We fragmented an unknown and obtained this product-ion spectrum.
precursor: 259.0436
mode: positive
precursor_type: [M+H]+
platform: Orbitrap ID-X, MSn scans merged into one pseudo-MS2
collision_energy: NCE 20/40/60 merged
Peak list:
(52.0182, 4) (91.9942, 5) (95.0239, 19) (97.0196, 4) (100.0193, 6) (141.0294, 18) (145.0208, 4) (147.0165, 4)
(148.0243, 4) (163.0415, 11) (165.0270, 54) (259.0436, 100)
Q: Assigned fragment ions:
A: 148.0243 C5H3F3N2+; 147.0165 C5H2F3N2+; 95.0239 C4H3N2O+; 52.0182 C3H2N+
Q: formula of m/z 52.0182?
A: C3H2N+
Q: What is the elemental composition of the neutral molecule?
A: C9H5F3N4O2
Q: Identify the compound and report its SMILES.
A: O=C(O)c1ccn(-c2nccc(C(F)(F)F)n2)n1
